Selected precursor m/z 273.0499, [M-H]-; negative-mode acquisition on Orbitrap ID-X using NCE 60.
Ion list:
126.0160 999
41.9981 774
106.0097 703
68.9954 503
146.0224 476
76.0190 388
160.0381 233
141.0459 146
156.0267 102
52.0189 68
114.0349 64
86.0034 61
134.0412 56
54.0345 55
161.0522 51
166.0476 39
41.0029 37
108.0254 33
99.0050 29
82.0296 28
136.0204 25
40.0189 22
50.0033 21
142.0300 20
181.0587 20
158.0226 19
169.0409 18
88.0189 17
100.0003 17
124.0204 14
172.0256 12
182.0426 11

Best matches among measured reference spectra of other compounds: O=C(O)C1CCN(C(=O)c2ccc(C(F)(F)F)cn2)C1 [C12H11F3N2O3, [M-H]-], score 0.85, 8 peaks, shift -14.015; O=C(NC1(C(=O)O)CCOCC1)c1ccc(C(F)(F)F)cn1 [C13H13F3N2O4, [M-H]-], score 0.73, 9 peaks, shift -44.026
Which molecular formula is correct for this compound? C11H9F3N2O3
Fragment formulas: 146.0224 C6H3F3N-; 126.0160 C6H2F2N-; 106.0097 C6HFN-; 68.9954 CF3-; 41.9981 CNO-
Any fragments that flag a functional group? 41.9981 = cyanate
Structure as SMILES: FC(F)(F)c1ccc(C(=O)NC2(C(=O)O)CC2)nc1
